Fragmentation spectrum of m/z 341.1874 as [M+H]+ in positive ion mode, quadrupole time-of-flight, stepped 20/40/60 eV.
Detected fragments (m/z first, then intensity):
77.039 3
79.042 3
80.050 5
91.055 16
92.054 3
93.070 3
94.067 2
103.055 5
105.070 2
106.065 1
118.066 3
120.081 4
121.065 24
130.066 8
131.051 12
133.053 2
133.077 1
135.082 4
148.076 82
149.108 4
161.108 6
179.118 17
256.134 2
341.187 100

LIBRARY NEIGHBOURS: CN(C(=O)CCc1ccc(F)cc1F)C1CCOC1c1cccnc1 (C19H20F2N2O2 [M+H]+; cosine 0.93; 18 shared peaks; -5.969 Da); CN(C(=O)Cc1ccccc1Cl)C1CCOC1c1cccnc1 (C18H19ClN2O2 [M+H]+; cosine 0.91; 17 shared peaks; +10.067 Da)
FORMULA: C20H24N2O3
FRAGMENTS: 179.118 C10H15N2O+; 148.076 C9H10NO+; 131.051 C9H7O+; 121.065 C8H9O+; 91.055 C7H7+
DIAGNOSTIC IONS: 91.055 = benzyl/tropylium
SMILES: COc1ccccc1CCC(=O)N(C)C1CCOC1c1cccnc1
NAME: 3-(2-methoxyphenyl)-N-methyl-N-[(2R,3S)-2-(pyridin-3-yl)oxolan-3-yl]propanamide
